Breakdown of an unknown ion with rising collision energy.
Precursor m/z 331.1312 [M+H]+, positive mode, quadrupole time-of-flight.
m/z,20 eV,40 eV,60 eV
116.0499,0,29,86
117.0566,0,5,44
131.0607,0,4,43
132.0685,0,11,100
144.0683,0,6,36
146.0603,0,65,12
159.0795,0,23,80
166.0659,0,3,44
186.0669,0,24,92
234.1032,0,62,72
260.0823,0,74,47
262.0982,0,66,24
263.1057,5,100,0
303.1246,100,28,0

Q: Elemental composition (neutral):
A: C18H14N6O
Q: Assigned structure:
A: c1cnnn1-c1cccc(C(=O)Nc2cccc(-n3ccnc3)c2)c1
